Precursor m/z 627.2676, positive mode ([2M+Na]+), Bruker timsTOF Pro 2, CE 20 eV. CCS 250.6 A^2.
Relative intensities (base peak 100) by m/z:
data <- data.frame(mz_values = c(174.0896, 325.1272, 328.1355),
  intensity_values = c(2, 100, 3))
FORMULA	C15H18N4O3
FRAGMENTS	325.1272 C15H18N4NaO3+
SMILES	Cn1ccnc(NC(=O)NC(CO)Cc2ccccc2)c1=O
